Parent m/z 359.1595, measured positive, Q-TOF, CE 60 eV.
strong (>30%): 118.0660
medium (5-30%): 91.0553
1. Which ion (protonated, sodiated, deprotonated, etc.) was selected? [M+Na]+
2. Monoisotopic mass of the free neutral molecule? 336.1699
3. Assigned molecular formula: C18H20N6O
4. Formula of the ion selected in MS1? C18H20N6NaO+
5. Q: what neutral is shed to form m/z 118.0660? C10H12N5NaO
6. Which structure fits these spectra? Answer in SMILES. CN(C)C(=O)Cc1ccccc1NCc1nnnn1-c1ccccc1
